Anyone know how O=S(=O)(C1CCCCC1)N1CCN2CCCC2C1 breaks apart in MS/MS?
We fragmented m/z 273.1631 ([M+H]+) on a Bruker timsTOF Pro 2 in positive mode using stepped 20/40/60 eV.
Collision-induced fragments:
- tall (> 30 %): 125.108 / 127.124 / 273.164
- medium (5–30 %): 83.086 / 84.081 / 123.092
- short (≤ 5 %): 81.058 / 82.065 / 96.081 / 97.076 / 173.075 / 209.202
Ion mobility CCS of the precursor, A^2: 161.5
